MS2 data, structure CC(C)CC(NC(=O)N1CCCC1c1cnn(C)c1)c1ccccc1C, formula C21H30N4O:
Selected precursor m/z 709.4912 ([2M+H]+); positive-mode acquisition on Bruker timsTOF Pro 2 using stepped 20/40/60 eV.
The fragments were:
strong (>30%): 355.249 [C21H31N4O+] 70.065 [C4H8N+]
medium (5-30%): 273.196 [C17H25N2O+] 105.070 [C8H9+]
